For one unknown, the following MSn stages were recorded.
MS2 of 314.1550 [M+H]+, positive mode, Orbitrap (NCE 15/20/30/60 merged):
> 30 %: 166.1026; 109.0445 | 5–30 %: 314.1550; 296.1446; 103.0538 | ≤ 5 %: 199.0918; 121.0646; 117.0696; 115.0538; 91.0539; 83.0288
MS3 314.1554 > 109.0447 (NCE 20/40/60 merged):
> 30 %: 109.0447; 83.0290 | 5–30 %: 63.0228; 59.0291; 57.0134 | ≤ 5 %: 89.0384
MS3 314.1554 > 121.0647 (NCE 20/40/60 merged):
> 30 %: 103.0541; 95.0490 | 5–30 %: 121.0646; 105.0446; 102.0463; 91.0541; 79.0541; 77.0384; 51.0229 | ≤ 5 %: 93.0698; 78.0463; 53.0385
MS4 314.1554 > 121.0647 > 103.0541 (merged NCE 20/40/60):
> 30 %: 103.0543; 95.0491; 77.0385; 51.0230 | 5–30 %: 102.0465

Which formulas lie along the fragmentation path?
C19H21FNO2+ -(C12H15NO2)-> C7H6F+
C19H21FNO2+ -(C11H12FNO)-> C8H9O+ -(H2O)-> C8H7+
{"formula": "C19H20FNO2", "smiles": "O=C(C(CO)c1ccccc1)N(Cc1ccccc1F)C1CC1"}
